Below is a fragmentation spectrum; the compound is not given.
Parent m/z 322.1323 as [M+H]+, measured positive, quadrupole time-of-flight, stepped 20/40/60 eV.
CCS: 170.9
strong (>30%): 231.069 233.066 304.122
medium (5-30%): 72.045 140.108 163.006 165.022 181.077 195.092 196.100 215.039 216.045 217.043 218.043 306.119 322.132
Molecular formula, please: C16H20ClN3O2. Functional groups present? amide, alcohol, aniline nitrogen, nitrile, benzene ring, piperidine, aryl chloride. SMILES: CN(C)C(=O)CC1(O)CCCN(c2ccc(Cl)cc2C#N)C1.
